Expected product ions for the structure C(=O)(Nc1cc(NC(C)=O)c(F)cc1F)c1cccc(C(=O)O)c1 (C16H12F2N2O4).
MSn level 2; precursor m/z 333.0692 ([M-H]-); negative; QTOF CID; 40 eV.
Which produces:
152.015 39
172.028 38 C9H4N2O2-
206.049 44
223.052 24
229.055 49 C13H8FNO2-
234.044 66
249.068 100
293.057 25 C16H9N2O4-
Collision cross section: 168.9
